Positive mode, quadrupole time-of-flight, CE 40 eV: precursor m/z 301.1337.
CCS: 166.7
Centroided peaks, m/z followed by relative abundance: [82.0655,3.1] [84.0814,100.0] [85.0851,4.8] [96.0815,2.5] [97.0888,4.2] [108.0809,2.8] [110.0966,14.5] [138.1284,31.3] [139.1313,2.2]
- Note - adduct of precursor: [M+H]+
- Computed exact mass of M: 300.1256
- Proposed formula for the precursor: C12H21N4O3S+
- Interpreted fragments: 84.0814 C5H10N+, 82.0655 C5H8N+
- Propose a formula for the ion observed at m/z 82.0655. C5H8N+
- Name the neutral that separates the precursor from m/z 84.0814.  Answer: C7H11N3O3S
- Diagnostic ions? 84.0814 = tetrahydropyridinium (piperidine type)
- Which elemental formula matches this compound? C12H20N4O3S
- Index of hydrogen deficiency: 5
- What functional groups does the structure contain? alcohol, sulfonamide, piperidine
- Annotated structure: O=S(=O)(CC1CC1)N1CCCC(n2cc(CO)nn2)C1
